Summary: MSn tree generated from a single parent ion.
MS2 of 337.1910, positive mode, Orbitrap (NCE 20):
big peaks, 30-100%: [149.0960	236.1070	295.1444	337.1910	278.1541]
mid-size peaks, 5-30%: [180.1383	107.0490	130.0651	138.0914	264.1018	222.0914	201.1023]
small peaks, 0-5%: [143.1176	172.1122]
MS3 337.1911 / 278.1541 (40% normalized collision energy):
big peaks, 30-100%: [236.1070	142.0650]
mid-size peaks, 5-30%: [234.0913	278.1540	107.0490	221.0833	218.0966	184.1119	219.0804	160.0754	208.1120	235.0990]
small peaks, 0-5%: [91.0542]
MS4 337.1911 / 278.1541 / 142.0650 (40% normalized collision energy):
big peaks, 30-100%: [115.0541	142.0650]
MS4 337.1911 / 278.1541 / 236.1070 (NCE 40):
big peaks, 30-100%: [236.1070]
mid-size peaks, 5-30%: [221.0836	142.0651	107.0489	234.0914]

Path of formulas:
C21H25N2O2+, minus C2H5NO gives C19H20NO+, minus C9H12O gives C10H8N+
C21H25N2O2+, minus C2H5NO gives C19H20NO+, minus C3H6 gives C16H14NO+
Q: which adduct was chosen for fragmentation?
[M+H]+
Deduce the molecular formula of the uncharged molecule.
C21H24N2O2
Give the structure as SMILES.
CC(C)Oc1cccc(CN(C)C(=O)Cc2c[nH]c3ccccc23)c1
